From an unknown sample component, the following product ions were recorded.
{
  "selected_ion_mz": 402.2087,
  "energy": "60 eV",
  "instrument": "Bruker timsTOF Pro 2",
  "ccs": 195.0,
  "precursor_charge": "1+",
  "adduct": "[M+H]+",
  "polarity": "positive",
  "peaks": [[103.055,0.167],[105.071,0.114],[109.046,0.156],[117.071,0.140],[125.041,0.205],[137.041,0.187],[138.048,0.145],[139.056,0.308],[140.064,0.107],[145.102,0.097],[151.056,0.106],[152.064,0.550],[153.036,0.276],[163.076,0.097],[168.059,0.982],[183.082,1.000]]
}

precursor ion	C23H29FNO4+
formula	C23H28FNO4
rdbe	10
groups	amide; methoxy; benzene ring; aryl fluoride
smiles	COc1cc(F)c(C(C)NC(=O)C2(c3ccc(C)cc3)CCOCC2)cc1OC
name	N-[1-(2-fluoro-4,5-dimethoxyphenyl)ethyl]-4-(4-methylphenyl)oxane-4-carboxamide
